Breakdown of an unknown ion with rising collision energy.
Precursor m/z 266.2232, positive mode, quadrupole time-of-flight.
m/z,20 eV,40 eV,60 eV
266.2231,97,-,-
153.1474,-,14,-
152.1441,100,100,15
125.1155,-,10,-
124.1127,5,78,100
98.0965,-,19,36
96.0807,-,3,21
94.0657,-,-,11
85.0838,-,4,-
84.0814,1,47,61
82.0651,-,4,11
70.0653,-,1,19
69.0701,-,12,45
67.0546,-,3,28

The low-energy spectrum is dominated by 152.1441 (C10H18N+), the high-energy spectrum by 124.1127 (C8H14N+).
Question: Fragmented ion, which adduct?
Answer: [M+H]+
Question: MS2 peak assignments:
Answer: 152.1441 C10H18N+; 124.1127 C8H14N+; 98.0965 C6H12N+; 96.0807 C6H10N+; 94.0657 C6H8N+; 84.0814 C5H10N+; 82.0651 C5H8N+; 70.0653 C4H8N+
Question: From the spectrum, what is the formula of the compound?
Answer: C15H27N3O
Question: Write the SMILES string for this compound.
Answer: NC(=O)C1CCCN1C1CCN(CC2CCC2)CC1
Question: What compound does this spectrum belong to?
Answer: 1-[1-(cyclobutylmethyl)piperidin-4-yl]pyrrolidine-2-carboxamide
